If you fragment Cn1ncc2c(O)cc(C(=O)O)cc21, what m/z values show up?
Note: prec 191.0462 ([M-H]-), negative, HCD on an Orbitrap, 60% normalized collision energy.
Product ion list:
132.0321:100[C7H4N2O-] 105.0214:19 104.0374:11[C6H4N2-] 90.0343:2 79.0296:4 65.9979:13 65.0027:3 64.0061:15 44.9977:2[CHO2-]
